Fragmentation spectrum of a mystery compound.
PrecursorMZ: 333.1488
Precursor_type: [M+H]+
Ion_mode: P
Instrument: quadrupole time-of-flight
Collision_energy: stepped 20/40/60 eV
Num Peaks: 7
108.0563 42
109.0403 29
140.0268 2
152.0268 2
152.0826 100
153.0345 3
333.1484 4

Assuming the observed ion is [M+H]+, M is 333.1488 - 1.0073 = 332.1415 Da.
Formula: C17H21ClN4O, +3.4 ppm, RDBE 9 (one of 56 candidates at 10 ppm).
Formulas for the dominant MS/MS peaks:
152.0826 C7H10N3O+, loss of C10H12ClN
109.0403 C5H5N2O+, loss of C12H17ClN2
108.0563 C5H6N3+, loss of C12H16ClNO
Cleavage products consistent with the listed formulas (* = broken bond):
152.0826 *CCN(*)C(=O)c1cc(C)n[nH]1
109.0403 *C(=O)c1cc(C)n[nH]1
The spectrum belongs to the C17H21ClN4O compound Cc1cc(C(=O)N2CCN(c3ccc(Cl)cc3)CC2(C)C)[nH]n1.
